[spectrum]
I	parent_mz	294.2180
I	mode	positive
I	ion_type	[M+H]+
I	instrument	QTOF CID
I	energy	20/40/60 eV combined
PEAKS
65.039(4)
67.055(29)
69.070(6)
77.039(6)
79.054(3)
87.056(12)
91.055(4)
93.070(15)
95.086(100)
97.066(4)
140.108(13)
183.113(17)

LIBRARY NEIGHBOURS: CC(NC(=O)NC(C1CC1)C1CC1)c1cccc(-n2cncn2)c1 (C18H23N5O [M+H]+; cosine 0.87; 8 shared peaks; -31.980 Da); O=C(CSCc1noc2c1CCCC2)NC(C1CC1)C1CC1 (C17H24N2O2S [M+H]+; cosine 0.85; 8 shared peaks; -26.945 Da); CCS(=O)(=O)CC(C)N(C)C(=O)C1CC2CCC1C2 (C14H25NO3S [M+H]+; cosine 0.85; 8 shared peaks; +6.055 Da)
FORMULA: C16H27N3O2
SMILES: N(CCNC(=O)C1CCCC1)C(=O)NC(C1CC1)C1CC1
NAME: N-(2-{[(dicyclopropylmethyl)carbamoyl]amino}ethyl)cyclopentanecarboxamide
